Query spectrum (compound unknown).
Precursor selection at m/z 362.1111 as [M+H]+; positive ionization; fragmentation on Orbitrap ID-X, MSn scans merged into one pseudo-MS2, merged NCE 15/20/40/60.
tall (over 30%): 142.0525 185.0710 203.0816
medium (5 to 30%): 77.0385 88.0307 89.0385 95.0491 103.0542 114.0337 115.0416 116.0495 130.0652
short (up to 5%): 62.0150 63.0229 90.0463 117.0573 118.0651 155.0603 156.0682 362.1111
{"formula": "C18H14F3N3O2", "groups": "amide; benzene ring; pyrazole; aryl fluoride", "smiles": "Cc1cc(C(=O)Nc2ccc(OC(F)F)c(F)c2)nn1-c1ccccc1"}
